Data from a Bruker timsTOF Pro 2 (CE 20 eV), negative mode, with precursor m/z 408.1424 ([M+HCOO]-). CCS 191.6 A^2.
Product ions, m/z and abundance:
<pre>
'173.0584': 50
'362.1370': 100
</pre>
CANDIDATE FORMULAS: C20H20F3NO2 (-1.1 ppm), C13H17F4N7O (+3.1 ppm), C13H27ClFNO7 (-5.0 ppm), C14H25N3O6S (-6.1 ppm); 79 CHNOPSFCl formulas within 10 ppm
FORMULA: C20H20F3NO2
SMILES: CC1COc2ccccc2C1NC(=O)Cc1cccc(CC(F)(F)F)c1
